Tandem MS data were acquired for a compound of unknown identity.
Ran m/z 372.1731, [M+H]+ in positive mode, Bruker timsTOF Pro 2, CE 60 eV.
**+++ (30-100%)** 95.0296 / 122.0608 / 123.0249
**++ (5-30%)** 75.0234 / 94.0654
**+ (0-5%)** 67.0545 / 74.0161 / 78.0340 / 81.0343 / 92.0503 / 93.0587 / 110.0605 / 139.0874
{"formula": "C20H22FN3O3", "name": "1-(4-fluorobenzoyl)-N-[(6-methoxypyridin-3-yl)methyl]piperidine-4-carboxamide", "smiles": "COc1ccc(CNC(=O)C2CCN(C(=O)c3ccc(F)cc3)CC2)cn1"}
